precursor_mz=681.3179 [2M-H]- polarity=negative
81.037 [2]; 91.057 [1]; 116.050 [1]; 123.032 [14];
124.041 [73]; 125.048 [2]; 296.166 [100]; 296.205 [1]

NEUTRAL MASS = 341.1627
FORMULA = C20H23NO4
GROUPS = carboxylic acid, amide, benzene ring, furan
SMILES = N(C(=O)c1ccoc1CC(=O)O)C1c2ccccc2CCC1C(C)C
INSTRUMENT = Bruker timsTOF Pro 2
COLLISION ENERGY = 60 eV
CCS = 248.2
